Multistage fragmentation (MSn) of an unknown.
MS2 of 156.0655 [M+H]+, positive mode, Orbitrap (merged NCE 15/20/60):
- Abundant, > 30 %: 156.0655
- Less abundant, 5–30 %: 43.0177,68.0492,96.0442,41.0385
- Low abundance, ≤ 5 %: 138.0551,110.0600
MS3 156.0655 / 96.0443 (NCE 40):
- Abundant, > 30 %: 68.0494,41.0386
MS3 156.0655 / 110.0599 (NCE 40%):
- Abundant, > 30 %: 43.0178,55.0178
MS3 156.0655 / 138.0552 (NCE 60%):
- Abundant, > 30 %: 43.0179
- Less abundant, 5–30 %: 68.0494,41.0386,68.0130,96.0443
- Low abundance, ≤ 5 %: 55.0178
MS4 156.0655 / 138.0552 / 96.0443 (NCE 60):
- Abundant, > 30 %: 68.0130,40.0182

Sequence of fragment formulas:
C7H10NO3+, minus C2H4O2 gives C5H6NO+
C7H10NO3+, minus CH2O2 gives C6H8NO+
C7H10NO3+, minus H2O gives C7H8NO2+, minus C2H2O gives C5H6NO+
formula	C7H9NO3
smiles	CCc1nc(C(=O)O)c(C)o1
